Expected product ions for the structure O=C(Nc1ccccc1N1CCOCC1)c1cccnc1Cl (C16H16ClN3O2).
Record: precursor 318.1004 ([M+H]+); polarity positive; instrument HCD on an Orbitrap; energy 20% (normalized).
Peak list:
# BIG PEAKS (> 30 %)
318.1001 [C16H17ClN3O2+]
# MID-SIZE PEAKS (5–30 %)
139.9896 [C6H3ClNO+] 300.0897 [C16H15ClN3O+] 177.1021 [C10H13N2O+]
